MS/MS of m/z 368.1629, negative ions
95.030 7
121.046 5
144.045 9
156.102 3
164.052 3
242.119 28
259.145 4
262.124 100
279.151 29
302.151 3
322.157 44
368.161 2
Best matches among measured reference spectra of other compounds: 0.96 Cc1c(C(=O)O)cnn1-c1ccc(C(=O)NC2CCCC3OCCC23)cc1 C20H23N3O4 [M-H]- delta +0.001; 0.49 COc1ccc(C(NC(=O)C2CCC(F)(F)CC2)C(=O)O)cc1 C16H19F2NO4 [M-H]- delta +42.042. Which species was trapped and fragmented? [M+HCOO]-. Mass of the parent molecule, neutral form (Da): 323.1645. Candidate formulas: C16H22FN3O3 (+0.5 ppm), C12H21N9S (+2.0 ppm), C14H22ClN7 (+6.7 ppm), C14H21F4N3O (+8.1 ppm), C13H26FN3O3S (-9.9 ppm); 27 CHNOPSFCl formulas within 10 ppm. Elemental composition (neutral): C16H22FN3O3. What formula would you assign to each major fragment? 322.157 C16H21FN3O3-; 279.151 C15H20FN2O2-; 262.124 C15H17FNO2-. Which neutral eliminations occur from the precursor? CH2O2 (formic acid from the adduct) to 322.157. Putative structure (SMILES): CC(NC(=O)CC(NC(N)=O)c1ccccc1F)C1CCCO1. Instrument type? Bruker timsTOF Pro 2. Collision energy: stepped 20/40/60 eV. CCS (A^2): 185.4.
